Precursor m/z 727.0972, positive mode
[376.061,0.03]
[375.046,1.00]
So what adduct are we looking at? [2M+Na]+. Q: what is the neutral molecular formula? C15H16N2O4S2. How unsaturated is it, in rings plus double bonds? 9. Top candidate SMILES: O=C(O)C1CCCCN1S(=O)(=O)c1csc(-c2ccccc2)n1. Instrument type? Bruker timsTOF Pro 2. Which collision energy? 60 eV. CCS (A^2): 268.4.
